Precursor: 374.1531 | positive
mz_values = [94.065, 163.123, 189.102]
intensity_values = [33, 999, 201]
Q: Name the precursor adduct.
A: [M+H]+
Q: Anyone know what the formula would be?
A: C19H23N3O3S
Q: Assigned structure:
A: Cc1cccc(C2CCCN2C(=O)NCc2ccc(S(C)(=O)=O)cc2)n1
Q: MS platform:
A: Orbitrap ID-X
Q: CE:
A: NCE 30%
